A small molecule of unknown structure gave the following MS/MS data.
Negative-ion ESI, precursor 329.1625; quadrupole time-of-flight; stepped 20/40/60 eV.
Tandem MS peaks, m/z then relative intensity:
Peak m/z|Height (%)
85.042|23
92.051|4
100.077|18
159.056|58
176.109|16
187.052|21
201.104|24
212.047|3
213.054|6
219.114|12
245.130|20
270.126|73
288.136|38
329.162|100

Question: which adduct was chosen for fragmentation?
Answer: [M-H]-
Question: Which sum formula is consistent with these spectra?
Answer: C17H22N4O3
Question: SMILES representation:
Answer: Cc1noc(C(C)NC(=O)c2ccccc2NC(=O)C(C)(C)C)n1
